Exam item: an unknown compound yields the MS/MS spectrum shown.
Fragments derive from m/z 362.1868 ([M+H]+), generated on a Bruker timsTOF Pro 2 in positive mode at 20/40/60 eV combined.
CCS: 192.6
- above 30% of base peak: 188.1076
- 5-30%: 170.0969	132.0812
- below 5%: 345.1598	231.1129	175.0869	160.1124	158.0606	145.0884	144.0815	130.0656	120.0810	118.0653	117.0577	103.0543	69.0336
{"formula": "C22H23N3O2", "smiles": "Cc1ccc2[nH]c(C(=O)NC(C)c3cccc(N4CCCC4=O)c3)cc2c1"}
